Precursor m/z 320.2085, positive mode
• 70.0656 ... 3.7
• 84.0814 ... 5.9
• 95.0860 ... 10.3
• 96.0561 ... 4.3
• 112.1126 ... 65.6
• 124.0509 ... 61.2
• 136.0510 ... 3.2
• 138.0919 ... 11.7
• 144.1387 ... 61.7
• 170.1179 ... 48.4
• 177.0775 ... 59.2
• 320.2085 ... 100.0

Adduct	[M+H]+
Candidate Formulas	C16H25N5O2 (+1.2 ppm), C16H33NOS2 (+2.7 ppm), C14H30N3O3P (-3.9 ppm), C11H25F4N5O (+5.3 ppm), C15H29NO6 (+5.4 ppm); 11 CHNOPSFCl formulas within 10 ppm
Formula	C16H25N5O2
Fragments	177.0775 C8H9N4O+; 170.1179 C9H16NO2+; 144.1387 C8H18NO+; 138.0919 C8H12NO+; 124.0509 C5H6N3O+; 112.1126 C7H14N+; 95.0860 C7H11+; 84.0814 C5H10N+
Diagnostic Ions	84.0814 = tetrahydropyridinium (piperidine type)
Rdbe	7
Smiles	COCCC1CCN(C(=O)Nc2cc(C)n(CCC#N)n2)CC1
Instrument	Bruker timsTOF Pro 2
Collision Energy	20/40/60 eV combined
Ccs	185.7
